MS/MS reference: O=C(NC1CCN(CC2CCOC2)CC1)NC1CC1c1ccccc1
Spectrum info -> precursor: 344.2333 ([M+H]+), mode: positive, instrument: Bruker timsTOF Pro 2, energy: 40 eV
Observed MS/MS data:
70.066 6 C4H8N+
91.055 4 C7H7+
98.097 100 C6H12N+
117.070 11 C9H9+
134.097 13 C9H12N+
139.087 22 C7H11N2O+
168.139 8 C10H18NO+
185.165 5 C10H21N2O+
211.145 37 C11H19N2O2+
220.114 4
Ion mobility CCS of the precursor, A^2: 189.4
